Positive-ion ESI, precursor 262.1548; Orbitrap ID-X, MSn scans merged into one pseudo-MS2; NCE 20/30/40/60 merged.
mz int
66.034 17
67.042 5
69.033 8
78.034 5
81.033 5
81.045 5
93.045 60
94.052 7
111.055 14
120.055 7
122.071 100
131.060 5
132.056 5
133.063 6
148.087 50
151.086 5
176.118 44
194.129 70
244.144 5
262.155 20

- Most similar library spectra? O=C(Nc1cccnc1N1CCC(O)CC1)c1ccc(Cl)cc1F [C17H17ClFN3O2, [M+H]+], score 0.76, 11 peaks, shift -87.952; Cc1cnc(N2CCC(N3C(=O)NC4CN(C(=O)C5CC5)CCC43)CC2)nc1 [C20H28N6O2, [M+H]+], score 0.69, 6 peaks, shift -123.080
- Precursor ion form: [M+H]+
- Top-ranked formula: C14H19N3O2
- formula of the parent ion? C14H20N3O2+
- Assign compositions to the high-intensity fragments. 194.129 C10H16N3O+, 122.071 C6H8N3+, 93.045 C5H5N2+
- Double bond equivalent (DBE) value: 7
- What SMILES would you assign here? O=C(Nc1cccnc1N1CCC(O)CC1)C1CC1
